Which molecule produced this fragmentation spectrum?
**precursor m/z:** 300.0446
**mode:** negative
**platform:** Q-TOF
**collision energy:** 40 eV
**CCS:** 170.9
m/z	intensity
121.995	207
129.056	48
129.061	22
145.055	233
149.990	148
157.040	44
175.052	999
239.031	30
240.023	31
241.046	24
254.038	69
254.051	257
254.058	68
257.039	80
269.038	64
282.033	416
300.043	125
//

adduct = [M-H]-
formula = C14H11N3O3S
smiles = [N+](=O)([O-])c1ccc(Cc2nc3ccsc3c(=O)[nH]2)cc1C
name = 2-[(3-methyl-4-nitrophenyl)methyl]-3H,4H-thieno[3,2-d]pyrimidin-4-one
